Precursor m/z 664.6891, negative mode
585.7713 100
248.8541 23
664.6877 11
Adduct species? [M-H]-
What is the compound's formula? C19H10Br4O5S
Parent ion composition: C19H9Br4O5S-
Which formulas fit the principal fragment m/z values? 585.7713 C19H9Br3O5S-, 248.8541 C6H3Br2O-
Which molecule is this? Bromophenol blue
2D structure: O=S1(=O)OC(c2cc(Br)c(O)c(Br)c2)(c2cc(Br)c(O)c(Br)c2)c2ccccc21
MS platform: Orbitrap ID-X
Energy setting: NCE 30%
